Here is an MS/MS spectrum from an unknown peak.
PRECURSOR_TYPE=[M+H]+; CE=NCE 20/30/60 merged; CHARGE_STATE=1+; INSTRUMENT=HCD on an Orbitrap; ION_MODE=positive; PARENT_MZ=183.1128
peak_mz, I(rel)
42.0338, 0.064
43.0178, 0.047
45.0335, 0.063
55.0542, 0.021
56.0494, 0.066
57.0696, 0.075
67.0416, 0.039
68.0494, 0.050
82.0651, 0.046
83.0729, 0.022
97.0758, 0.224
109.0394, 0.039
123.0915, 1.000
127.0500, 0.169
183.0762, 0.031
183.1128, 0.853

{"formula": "C9H14N2O2", "name": "3-(3,5-dimethyl-1H-pyrazol-4-yl)butanoic acid", "smiles": "Cc1n[nH]c(C)c1C(C)CC(=O)O"}
